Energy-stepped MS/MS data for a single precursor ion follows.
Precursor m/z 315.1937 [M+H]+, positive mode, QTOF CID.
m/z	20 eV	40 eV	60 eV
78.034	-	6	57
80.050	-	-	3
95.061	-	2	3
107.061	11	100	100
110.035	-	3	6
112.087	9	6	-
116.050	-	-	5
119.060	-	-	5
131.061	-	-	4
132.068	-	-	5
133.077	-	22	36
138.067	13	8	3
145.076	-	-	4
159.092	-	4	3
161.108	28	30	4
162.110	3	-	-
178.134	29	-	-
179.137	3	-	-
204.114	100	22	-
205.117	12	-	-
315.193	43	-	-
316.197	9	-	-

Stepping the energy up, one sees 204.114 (C11H14N3O+) lose its lead to 107.061 (C6H7N2+).
{"formula": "C16H22N6O", "smiles": "C1CC(NC(=O)Nc2cnn(CC)c2)CCN1c1ccccn1"}
